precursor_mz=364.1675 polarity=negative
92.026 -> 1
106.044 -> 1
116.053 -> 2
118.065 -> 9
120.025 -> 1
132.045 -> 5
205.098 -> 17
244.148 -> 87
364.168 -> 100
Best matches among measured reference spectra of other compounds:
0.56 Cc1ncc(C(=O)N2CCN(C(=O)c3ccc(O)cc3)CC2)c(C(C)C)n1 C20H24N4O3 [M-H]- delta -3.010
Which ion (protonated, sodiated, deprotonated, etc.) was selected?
[M-H]-
Formulas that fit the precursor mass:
C21H23N3O3 (+2.3 ppm), C13H27F4N3O2S (-3.4 ppm), C11H24ClF4N7 (+8.2 ppm); 53 CHNOPSFCl formulas within 10 ppm
Proposed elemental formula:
C21H23N3O3
Precursor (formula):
C21H22N3O3-
Fragment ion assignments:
205.098 C11H13N2O2-; 132.045 C8H6NO-; 118.065 C8H8N-
Best-matching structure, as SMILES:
O=C1Nc2ccccc2CCC1N1CCN(C(=O)c2ccc(O)cc2)CC1
MS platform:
Bruker timsTOF Pro 2
Energy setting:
20/40/60 eV combined
Collision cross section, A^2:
198.4
